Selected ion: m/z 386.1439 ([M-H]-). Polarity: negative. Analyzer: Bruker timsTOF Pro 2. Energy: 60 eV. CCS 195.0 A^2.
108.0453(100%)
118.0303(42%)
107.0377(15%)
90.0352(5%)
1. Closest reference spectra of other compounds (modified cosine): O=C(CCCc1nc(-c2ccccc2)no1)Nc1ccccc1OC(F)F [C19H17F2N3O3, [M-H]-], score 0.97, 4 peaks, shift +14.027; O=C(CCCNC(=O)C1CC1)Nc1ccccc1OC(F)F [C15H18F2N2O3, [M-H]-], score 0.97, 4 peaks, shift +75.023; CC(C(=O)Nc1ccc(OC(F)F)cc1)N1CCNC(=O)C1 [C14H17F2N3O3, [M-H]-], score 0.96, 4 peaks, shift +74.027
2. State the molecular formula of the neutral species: C19H19F2N5O2
3. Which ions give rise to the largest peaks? 118.0303 C7H4NO-; 108.0453 C6H6NO-; 90.0352 C6H4N-
4. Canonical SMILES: N#Cc1ccnc(N2CCN(CC(=O)Nc3ccccc3OC(F)F)CC2)c1
